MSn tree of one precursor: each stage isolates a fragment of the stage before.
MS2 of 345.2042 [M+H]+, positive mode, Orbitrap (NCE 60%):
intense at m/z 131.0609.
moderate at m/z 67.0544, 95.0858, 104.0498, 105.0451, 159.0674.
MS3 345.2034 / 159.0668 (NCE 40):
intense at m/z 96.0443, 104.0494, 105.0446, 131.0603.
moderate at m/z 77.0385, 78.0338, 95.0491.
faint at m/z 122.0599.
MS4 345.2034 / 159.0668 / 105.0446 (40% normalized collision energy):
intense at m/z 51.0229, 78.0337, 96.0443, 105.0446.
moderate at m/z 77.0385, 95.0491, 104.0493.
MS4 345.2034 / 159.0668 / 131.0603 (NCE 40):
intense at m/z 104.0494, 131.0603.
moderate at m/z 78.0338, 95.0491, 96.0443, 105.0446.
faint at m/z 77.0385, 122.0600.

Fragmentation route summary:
C17H25N6O2+, minus C9H18N2O2 gives C8H7N4+, minus C2H2N2 gives C6H5N2+
C17H25N6O2+, minus C9H18N2O2 gives C8H7N4+, minus N2 gives C8H7N2+
FORMULA	C17H24N6O2
SMILES	COCCC1(NC(=O)NCc2nc(-c3ccccn3)n[nH]2)CCCC1
